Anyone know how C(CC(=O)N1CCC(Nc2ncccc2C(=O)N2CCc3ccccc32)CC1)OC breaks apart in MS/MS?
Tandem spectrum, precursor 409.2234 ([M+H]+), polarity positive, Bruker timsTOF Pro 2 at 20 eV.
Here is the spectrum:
84.081 ... 3 [C5H10N+]; 170.118 ... 6 [C9H16NO2+]; 187.087 ... 10 [C11H11N2O+]; 204.114 ... 87 [C11H14N3O+]; 240.114 ... 3 [C14H14N3O+]; 252.113 ... 8 [C15H14N3O+]; 290.150 ... 8 [C15H20N3O3+]; 323.187 ... 2 [C19H23N4O+]; 377.198 ... 4 [C22H25N4O2+]; 409.224 ... 100 [C23H29N4O3+]
